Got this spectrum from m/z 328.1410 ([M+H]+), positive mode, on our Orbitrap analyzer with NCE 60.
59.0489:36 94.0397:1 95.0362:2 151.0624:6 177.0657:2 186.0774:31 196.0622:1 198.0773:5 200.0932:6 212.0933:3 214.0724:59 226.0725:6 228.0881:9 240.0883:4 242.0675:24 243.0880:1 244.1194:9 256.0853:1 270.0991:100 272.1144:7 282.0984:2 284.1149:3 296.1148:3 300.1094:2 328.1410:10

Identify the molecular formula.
C16H17N5O3
Major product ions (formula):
270.0991 C13H12N5O2+, 214.0724 C10H8N5O+, 59.0489 C3H7O+
In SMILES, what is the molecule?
COCCn1cnc2c(Nc3ccc4c(c3)OCCO4)ncnc21
